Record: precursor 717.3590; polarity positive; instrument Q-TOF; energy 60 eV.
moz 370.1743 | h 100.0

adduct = [2M+Na]+
neutral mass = 347.1845
formula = C18H25N3O4
precursor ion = C36H50N6NaO8+
